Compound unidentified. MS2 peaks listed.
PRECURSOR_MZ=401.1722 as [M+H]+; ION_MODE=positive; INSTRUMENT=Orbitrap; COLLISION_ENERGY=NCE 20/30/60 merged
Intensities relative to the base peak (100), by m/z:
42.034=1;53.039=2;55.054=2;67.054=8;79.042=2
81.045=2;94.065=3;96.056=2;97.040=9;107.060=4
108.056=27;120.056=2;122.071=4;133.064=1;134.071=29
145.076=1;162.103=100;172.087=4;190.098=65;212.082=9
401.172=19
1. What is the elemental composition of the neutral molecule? C22H20N6O2
2. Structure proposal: c1cncc(Oc2ccc(-c3noc(C4CCCN(c5cnccn5)C4)n3)cc2)c1
